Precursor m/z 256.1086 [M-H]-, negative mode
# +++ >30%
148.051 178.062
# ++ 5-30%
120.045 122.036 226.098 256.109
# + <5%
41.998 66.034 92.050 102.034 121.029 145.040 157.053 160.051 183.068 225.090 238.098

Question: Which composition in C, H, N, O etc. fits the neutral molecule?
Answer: C14H15N3O2
Question: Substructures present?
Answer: amide; benzene ring; pyrazole
Question: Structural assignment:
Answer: O=C(Nc1cc(C2CCCO2)n[nH]1)c1ccccc1
Question: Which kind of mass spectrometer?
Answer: Orbitrap ID-X
Question: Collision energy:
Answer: NCE 45%
